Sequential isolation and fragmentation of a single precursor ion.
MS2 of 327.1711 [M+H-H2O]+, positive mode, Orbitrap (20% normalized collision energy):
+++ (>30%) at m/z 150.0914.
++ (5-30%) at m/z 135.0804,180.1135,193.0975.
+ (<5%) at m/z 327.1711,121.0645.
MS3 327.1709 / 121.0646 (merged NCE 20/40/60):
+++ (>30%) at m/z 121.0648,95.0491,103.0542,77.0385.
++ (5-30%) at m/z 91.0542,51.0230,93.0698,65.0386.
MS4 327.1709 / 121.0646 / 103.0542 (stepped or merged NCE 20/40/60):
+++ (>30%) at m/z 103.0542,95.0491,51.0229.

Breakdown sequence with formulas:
C19H23N2O3+, minus C11H14N2O2 gives C8H9O+, minus H2O gives C8H7+
What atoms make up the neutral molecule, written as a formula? C19H24N2O4. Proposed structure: COc1cccc(C(O)CNC(=O)NC(C)c2cccc(OC)c2)c1.
